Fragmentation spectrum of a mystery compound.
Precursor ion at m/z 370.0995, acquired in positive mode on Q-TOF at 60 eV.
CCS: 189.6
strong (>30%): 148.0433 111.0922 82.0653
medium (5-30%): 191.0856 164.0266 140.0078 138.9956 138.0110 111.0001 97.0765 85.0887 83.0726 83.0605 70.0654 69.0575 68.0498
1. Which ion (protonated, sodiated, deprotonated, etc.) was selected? [M+H]+
2. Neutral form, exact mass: 369.0914
3. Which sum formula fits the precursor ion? C16H21ClN3O3S+
4. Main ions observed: 148.0433 C5H10NO2S+, 111.0922 C6H11N2+, 111.0001 C6H4Cl+, 82.0653 C5H8N+, 70.0654 C4H8N+
5. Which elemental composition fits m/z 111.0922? C6H11N2+
6. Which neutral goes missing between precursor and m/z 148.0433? C11H11ClN2O
7. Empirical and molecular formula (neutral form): C16H20ClN3O3S
8. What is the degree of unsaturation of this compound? 8
9. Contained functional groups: tertiary amine, sulfonamide, benzene ring, aryl chloride
10. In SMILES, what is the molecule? CS(=O)(=O)N1CCCN(Cc2cc(-c3ccc(Cl)cc3)no2)CC1
